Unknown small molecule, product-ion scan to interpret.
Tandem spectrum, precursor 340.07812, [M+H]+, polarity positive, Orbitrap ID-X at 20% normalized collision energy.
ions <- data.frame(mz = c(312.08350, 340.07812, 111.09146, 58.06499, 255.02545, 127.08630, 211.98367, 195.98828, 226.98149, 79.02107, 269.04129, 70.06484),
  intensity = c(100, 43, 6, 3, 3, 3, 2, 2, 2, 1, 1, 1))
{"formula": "C14H17N3O3S2", "smiles": "C1(CC)C(=O)NCCN1S(=O)(=O)c1ccc2nc(C)sc2c1"}
